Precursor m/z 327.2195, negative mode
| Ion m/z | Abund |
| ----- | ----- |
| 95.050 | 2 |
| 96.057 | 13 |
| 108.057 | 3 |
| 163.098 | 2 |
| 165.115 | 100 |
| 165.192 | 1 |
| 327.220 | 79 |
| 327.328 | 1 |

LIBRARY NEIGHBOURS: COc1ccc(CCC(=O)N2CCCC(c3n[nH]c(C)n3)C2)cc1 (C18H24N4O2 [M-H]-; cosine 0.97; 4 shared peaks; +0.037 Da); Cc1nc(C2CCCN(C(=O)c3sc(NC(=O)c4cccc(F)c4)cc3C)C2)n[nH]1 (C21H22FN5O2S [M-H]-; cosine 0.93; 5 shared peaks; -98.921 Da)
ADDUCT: [M-H]-
FORMULA: C19H28N4O
FRAGMENTS: 165.115 C8H13N4-; 96.057 C4H6N3-
SMILES: Cc1nc(C2CCCN(C(=O)C3C4CC5CC(C4)CC3C5)C2)n[nH]1
NAME: 1-(adamantane-2-carbonyl)-3-(5-methyl-1H-1,2,4-triazol-3-yl)piperidine
INSTRUMENT: Bruker timsTOF Pro 2
COLLISION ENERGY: stepped 20/40/60 eV
CCS: 184.7
